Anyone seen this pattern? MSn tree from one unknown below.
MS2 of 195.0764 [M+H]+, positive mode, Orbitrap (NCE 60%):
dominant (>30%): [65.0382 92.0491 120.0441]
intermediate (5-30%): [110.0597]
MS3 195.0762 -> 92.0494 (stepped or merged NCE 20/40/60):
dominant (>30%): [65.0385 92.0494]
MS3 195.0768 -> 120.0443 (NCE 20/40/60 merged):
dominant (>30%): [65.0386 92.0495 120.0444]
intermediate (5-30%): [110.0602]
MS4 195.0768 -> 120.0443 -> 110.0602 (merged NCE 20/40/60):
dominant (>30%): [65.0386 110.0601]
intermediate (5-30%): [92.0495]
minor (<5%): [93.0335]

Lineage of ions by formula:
C9H11N2O3+ -(C3H5NO3)-> C6H6N+
C9H11N2O3+ -(C2H5NO2)-> C7H6NO+
{"formula": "C9H10N2O3", "np_class": "Amino acids and Peptides / Small peptides", "smiles": "O=C(O)CNC(=O)c1ccc(N)cc1", "name": "4-Aminohippuric acid", "reported_from": "Daphnia magna"}
